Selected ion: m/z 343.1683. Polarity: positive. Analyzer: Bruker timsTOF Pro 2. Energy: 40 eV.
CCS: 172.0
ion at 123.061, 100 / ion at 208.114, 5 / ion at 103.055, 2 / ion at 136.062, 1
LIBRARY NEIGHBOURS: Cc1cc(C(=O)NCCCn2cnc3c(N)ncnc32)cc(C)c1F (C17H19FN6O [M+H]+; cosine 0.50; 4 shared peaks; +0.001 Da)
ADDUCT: [M+H]+
NEUTRAL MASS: 342.1604
FORMULA: C17H19FN6O
FRAGMENTS: 208.114 C12H15FNO+, 123.061 C8H8F+
RDBE: 11
SMILES: Cc1cc(F)ccc1CN(C)C(=O)CCn1cnc2c(N)ncnc21
